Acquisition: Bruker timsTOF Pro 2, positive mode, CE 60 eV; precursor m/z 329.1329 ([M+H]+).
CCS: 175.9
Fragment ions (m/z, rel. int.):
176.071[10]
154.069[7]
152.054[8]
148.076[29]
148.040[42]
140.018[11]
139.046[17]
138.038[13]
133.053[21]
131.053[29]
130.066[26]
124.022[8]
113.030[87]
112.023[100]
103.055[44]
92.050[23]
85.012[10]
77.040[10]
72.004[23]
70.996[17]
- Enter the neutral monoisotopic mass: 328.1245
- Determine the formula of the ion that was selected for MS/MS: C18H21N2O2S+
- Identify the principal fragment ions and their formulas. 148.076 C9H10NO+; 148.040 C8H6NO2+; 133.053 C8H7NO+; 130.066 C9H8N+; 113.030 C5H7NS+; 112.023 C5H6NS+; 103.055 C8H7+; 92.050 C6H6N+
- formula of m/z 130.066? C9H8N+
- Neutral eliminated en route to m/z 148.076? C9H11NOS
- Hallmark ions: 77.040 = phenyl
- Determine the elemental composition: C18H20N2O2S
- Rings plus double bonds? 10
- What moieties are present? amide; phenol; benzene ring; thiazole
- Canonical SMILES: Cc1nc(CC2CC2)sc1C(=O)N1CCCc2cccc(O)c21
